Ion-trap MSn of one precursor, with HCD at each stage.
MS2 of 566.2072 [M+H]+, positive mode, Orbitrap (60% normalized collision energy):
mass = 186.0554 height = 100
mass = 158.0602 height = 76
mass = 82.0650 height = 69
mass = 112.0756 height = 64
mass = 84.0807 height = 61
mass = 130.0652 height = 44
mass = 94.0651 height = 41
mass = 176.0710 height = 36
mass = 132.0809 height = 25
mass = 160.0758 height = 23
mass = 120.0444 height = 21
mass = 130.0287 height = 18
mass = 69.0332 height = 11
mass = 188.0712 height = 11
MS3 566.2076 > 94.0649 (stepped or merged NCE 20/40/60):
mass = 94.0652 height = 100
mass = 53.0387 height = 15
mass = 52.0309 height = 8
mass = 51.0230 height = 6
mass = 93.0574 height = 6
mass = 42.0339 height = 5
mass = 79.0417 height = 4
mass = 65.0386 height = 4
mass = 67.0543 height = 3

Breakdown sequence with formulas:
C31H29ClN7O2+ -(C25H21ClN6O2)-> C6H8N+
1. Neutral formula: C31H28ClN7O2
2. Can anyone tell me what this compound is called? THZ2
3. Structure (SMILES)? CN(C)CC=CC(=O)Nc1cccc(C(=O)Nc2cccc(Nc3ncc(Cl)c(-c4c[nH]c5ccccc45)n3)c2)c1
